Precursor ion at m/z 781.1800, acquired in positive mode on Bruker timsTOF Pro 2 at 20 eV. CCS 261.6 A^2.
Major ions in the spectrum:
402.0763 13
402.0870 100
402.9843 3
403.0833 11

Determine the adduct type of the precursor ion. [2M+Na]+. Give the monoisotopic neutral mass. 379.0950. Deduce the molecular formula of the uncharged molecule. C15H17N5O5S.
